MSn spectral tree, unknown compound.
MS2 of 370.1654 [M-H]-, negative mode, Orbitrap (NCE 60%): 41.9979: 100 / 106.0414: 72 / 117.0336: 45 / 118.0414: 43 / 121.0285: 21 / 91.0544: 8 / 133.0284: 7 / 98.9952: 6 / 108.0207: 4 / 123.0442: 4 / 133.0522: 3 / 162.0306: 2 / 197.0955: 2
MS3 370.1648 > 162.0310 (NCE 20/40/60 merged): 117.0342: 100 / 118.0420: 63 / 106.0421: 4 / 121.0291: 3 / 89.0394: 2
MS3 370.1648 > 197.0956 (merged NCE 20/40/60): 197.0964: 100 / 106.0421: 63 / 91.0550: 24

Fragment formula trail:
C21H24NO5- -(C12H18NO2)-> C9H6O3-
Identify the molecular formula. C21H25NO5
To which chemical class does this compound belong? Amino acids, peptides, and analogues
SMILES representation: CC(C)(C)OC(=O)NC(Cc1ccc(OCc2ccccc2)cc1)C(=O)O
Compound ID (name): Boc-Tyr(Bzl)-OH
